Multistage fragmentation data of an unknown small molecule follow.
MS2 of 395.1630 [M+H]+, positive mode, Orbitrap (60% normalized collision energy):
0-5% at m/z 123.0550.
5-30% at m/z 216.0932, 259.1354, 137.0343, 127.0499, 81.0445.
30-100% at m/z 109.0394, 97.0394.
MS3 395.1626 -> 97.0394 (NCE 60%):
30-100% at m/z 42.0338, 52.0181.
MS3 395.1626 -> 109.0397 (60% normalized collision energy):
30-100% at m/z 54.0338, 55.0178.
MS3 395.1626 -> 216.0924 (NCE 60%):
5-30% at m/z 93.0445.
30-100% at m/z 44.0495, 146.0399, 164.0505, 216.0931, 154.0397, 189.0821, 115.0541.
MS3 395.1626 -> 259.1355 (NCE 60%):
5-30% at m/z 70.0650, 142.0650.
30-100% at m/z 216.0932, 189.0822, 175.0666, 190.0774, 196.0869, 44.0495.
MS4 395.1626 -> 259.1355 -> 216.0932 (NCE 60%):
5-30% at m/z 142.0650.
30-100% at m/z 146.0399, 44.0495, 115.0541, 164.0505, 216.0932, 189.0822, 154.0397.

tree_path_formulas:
C20H20FN6O2+ -(C16H15FN4O)-> C4H5N2O+
C20H20FN6O2+ -(C15H15FN4O)-> C5H5N2O+
C20H20FN6O2+ -(C8H9N3O2)-> C12H11FN3+
C20H20FN6O2+ -(C6H4N2O2)-> C14H16FN4+ -(C2H5N)-> C12H11FN3+
1. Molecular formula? C20H19FN6O2
2. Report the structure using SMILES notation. O=C(Cn1ncccc1=O)N1CCN(c2ncnc(-c3ccccc3)c2F)CC1
